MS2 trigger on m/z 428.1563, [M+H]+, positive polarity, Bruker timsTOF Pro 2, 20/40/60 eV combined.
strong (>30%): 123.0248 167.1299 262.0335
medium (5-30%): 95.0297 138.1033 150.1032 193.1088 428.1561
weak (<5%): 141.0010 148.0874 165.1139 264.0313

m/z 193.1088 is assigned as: C9H13N4O+. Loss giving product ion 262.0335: C8H14N4. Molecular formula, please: C21H22FN5O2S. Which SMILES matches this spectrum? Fc1cccc(C(=O)Nc2cc(C)c(C(=O)N3CCCC(c4n[nH]c(C)n4)C3)s2)c1.
